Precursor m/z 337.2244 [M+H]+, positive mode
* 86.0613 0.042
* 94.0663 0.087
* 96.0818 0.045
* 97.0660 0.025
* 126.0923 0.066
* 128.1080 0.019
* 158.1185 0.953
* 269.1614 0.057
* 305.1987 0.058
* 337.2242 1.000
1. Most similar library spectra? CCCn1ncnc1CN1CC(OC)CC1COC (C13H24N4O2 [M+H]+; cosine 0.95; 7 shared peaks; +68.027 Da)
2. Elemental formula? C17H28N4O3
3. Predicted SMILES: O(C)C1CC(COC)N(CC(=O)Nc2ccnn2C2CCCC2)C1
4. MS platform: Bruker timsTOF Pro 2
5. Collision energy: stepped 20/40/60 eV
6. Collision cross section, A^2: 181.8
